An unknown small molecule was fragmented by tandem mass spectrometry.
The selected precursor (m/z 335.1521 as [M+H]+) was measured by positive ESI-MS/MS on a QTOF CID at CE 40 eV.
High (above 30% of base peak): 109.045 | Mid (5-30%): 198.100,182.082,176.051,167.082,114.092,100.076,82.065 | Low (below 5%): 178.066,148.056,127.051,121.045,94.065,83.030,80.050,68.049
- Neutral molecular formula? C16H19FN4O3
- Candidate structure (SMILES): COC1CC(CO)N(C(=O)c2cn(Cc3cccc(F)c3)nn2)C1
